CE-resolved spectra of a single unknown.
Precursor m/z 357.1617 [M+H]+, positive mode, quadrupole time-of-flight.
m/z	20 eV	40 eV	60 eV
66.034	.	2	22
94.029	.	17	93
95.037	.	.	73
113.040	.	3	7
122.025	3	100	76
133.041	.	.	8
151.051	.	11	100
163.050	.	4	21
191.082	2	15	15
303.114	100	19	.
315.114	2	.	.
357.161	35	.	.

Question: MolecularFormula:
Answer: C20H21FN2O3
Question: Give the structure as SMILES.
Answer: O=C(c1ccnc(OC2CCC2)c1)N1CCC(Oc2cccc(F)c2)C1
